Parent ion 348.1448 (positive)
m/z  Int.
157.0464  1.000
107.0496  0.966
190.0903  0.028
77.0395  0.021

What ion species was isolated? [M+H]+. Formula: C16H23F2NO3S. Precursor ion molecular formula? C16H24F2NO3S+. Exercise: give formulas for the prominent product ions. 157.0464 C8H7F2O+, 107.0496 C7H7O+. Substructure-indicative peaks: 107.0496 = hydroxybenzyl. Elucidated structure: CN(Cc1ccc(OC(F)F)cc1)C1CCCCC1S(C)(=O)=O. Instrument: Bruker timsTOF Pro 2. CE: 40 eV. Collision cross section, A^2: 173.7.
